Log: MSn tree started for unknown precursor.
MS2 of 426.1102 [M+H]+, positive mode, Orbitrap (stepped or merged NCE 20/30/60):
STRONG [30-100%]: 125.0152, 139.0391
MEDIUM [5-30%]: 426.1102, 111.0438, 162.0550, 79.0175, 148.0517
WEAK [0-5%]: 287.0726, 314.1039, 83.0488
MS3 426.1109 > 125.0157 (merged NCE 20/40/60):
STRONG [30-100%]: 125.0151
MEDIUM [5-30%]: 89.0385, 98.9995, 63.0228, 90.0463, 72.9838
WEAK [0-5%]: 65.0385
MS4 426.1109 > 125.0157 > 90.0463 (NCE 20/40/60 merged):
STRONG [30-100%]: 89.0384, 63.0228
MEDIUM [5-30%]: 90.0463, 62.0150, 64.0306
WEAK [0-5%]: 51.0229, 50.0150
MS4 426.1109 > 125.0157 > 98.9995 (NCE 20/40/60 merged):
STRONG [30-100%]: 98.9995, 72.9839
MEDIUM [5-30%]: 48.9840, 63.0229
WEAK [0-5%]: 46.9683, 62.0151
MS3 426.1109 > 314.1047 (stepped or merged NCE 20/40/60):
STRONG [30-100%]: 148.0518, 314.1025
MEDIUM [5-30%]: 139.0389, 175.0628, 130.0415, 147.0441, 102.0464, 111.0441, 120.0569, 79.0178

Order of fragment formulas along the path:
C23H21ClNO5+ -(C16H15NO5)-> C7H6Cl+ -(Cl)-> C7H6+
C23H21ClNO5+ -(C16H15NO5)-> C7H6Cl+ -(C2H2)-> C5H4Cl+
C23H21ClNO5+ -(C6H5Cl)-> C17H16NO5+
What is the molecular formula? C23H20ClNO5. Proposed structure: COC(=O)c1ccc(COc2cccc3c2CCN(Cc2ccc(Cl)cc2)C3=O)o1.
